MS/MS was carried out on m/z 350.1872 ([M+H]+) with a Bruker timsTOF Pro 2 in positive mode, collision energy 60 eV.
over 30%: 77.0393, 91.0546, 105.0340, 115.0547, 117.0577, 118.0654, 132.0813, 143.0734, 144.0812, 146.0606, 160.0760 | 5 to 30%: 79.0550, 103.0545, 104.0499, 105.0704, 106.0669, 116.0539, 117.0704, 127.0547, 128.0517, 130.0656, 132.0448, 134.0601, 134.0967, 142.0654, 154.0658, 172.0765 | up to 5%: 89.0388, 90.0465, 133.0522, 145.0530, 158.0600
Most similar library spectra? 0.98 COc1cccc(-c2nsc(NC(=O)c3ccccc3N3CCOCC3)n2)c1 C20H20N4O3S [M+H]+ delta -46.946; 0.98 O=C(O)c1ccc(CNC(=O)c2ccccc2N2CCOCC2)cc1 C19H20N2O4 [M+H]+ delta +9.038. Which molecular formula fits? C21H23N3O2. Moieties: amide, aniline nitrogen, benzene ring, indole, morpholine. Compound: N-[2-(1H-indol-3-yl)ethyl]-2-(morpholin-4-yl)benzamide. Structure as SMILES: O=C(NCCc1c[nH]c2ccccc12)c1ccccc1N1CCOCC1.
